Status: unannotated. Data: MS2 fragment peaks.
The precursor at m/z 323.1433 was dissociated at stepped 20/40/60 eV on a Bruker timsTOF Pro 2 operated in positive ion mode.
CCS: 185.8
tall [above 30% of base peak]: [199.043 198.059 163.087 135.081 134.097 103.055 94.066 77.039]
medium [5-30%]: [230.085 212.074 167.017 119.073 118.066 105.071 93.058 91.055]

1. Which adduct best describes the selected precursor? [M+H]+
2. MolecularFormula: C16H22N2O3S
3. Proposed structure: COCCc1ccc(S(=O)(=O)N(C)C(C)(C#N)C2CC2)cc1
